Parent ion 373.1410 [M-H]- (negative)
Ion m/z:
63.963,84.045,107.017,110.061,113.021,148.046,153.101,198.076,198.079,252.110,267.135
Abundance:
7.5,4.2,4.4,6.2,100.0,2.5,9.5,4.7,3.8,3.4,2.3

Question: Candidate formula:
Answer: C17H24F2N2O3S
Question: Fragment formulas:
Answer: 113.021 C6H3F2-, 110.061 C6H8NO-, 107.017 C3H7O2S-, 84.045 C4H6NO-, 63.963 O2S-
Question: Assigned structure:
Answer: CCCS(=O)(=O)N1CCCC(C(=O)NC(C)c2ccc(F)c(F)c2)C1
Question: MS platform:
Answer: Bruker timsTOF Pro 2
Question: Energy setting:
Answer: 60 eV
Question: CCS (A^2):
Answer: 182.4
